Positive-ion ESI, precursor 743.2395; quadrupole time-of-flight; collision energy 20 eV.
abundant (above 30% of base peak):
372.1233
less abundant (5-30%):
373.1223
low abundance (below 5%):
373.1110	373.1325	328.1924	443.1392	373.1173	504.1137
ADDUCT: [2M+H]+
FORMULA: C16H17N7O2S
